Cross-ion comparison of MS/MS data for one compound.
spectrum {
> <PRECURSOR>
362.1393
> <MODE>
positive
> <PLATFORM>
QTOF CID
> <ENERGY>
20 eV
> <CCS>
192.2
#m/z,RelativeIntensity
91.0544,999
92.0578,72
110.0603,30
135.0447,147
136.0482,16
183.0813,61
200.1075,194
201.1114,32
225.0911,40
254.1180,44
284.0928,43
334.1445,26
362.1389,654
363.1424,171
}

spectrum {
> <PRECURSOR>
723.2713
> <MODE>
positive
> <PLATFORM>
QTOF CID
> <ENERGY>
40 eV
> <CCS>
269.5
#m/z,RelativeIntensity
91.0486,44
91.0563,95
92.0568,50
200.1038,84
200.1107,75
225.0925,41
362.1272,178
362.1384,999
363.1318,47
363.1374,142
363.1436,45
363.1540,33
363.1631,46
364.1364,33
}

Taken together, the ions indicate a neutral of 361.1320 from 362.1393 as [M+H]+; 361.1320 from 723.2713 as [2M+H]+.
formula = C22H19NO4
fragments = from the [M+H]+ precursor, 254.1180 C16H16NO2+; 200.1075 C13H14NO+; 183.0813 C13H11O+; 135.0447 C8H7O2+; 91.0544 C7H7+
smiles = O=C(Nc1ccc(OCc2ccccc2)cc1)C1COc2ccccc2O1
